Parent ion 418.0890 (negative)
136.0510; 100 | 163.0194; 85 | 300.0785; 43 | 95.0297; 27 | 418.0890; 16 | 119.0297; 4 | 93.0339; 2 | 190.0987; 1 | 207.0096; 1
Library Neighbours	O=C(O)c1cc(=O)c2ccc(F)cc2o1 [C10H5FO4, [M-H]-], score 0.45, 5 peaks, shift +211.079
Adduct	[M-H]-
Formula	C19H18FN3O5S
Fragments	300.0785 C15H11FN3O3-; 136.0510 C6H6N3O-; 119.0297 C8H4F-
Smiles	Cc1nn(C2CCS(=O)(=O)C2)c(C)c1NC(=O)c1cc(=O)c2ccc(F)cc2o1
Instrument	Orbitrap ID-X
Collision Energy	merged NCE 20/30/60
